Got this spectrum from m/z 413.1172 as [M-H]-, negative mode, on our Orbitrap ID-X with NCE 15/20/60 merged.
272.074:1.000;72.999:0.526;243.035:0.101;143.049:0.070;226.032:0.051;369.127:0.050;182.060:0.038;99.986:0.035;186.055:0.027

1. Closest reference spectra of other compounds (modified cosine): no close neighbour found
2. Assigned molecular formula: C21H22N2O5S
3. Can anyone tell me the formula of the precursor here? C21H21N2O5S-
4. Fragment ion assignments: 369.127 C20H21N2O3S-; 272.074 C15H14NO2S-; 99.986 C3H2NOS-; 72.999 C2H3NS-
5. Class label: Amino acids, peptides, and analogues
6. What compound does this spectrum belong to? nafcillin
7. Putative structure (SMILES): CCOc1ccc2ccccc2c1C(=O)NC1C(=O)N2C1SC(C)(C)C2C(=O)O
